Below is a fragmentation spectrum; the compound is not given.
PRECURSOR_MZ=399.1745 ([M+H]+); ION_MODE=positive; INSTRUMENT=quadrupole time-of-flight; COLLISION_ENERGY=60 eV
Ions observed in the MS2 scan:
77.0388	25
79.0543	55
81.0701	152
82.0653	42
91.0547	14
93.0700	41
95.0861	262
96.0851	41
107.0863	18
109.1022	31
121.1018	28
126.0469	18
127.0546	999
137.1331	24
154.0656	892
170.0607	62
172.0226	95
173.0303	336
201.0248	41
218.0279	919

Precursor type [M+H]+; M(neutral) = 399.1745 - 1.0073 = 398.1672 Da.
Of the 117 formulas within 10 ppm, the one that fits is C22H26N2O3S (+2.0 ppm, RDBE 11).
With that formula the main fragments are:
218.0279 C11H8NO2S+, loss of C11H19NO
173.0303 C10H7NS+, loss of C12H20NO3
172.0226 C10H6NS+, loss of C12H21NO3
154.0656 C11H8N+, loss of C11H19NO3S
127.0546 C10H7+, loss of C12H20N2O3S
95.0861 C7H11+, loss of C15H16N2O3S
82.0653 C5H8N+, loss of C17H19NO3S
81.0701 C6H9+, loss of C16H18N2O3S
79.0543 C6H7+, loss of C16H20N2O3S
Annotation: CC1(C)CC2CC(C)(CN2C(=O)CN2c3cccc4cccc(c34)S2(=O)=O)C1, C22H26N2O3S
